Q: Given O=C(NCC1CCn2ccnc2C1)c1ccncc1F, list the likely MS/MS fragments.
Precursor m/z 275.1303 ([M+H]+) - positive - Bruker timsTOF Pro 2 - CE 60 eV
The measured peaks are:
(81.045, 290)
(82.052, 157)
(96.025, 311)
(106.053, 178)
(107.061, 181)
(119.061, 356)
(121.077, 999)
(124.020, 234)
CCS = 161.5
